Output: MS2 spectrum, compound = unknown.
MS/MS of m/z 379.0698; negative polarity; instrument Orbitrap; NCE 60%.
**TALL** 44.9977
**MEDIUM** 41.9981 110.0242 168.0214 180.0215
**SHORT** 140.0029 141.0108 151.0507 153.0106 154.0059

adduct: [M+HCOO]-
formula: C16H15ClN2O4
smiles: O=C(NCCN1Cc2cc(Cl)ccc2OCC1=O)c1ccoc1
